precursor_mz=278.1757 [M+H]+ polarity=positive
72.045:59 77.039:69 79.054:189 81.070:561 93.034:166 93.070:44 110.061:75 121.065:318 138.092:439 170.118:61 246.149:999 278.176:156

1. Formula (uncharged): C16H23NO3
2. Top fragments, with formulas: 246.149 C15H20NO2+; 138.092 C8H12NO+; 121.065 C8H9O+; 81.070 C6H9+; 79.054 C6H7+
3. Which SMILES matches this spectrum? COC(=O)C1C2CCC(C2)C1NC(=O)C1CC=CCC1
4. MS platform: Bruker timsTOF Pro 2
5. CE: stepped 20/40/60 eV
6. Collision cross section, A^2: 166.8
